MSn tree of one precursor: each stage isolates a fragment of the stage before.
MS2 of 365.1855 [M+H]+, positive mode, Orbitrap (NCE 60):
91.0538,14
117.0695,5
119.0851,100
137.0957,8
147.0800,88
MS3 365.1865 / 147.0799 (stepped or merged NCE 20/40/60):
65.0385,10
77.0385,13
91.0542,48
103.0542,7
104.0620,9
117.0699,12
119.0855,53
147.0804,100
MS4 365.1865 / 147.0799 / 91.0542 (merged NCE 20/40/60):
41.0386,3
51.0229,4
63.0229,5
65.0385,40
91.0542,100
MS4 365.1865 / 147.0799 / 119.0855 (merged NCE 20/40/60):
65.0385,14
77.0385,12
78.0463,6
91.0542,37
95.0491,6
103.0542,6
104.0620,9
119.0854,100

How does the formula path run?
C22H25N2O3+, minus C12H14N2O2 gives C10H11O+, minus C3H4O gives C7H7+
C22H25N2O3+, minus C12H14N2O2 gives C10H11O+, minus CO gives C9H11+
1. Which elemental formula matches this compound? C22H24N2O3
2. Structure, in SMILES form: COC(=O)C(Cc1c[nH]c2ccccc12)NC(=O)c1c(C)cc(C)cc1C
